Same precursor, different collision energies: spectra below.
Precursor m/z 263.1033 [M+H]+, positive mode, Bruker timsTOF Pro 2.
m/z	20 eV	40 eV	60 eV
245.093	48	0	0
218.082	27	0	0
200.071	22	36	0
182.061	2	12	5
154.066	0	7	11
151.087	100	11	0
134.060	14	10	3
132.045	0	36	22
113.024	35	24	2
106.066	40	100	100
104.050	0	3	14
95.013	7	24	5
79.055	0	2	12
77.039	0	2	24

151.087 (C8H11N2O+) rules the low-energy spectrum, and 106.066 (C7H8N+) rules the high-energy one.
MS2 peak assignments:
245.093 C13H13N2O3+, 218.082 C12H12NO3+, 200.071 C12H10NO2+, 182.061 C12H8NO+, 154.066 C11H8N+, 151.087 C8H11N2O+, 134.060 C8H8NO+, 132.045 C8H6NO+
Formula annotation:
C13H14N2O4
Identify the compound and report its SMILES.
NC(=O)Cc1ccc(NC(=O)C2(C(=O)O)CC2)cc1
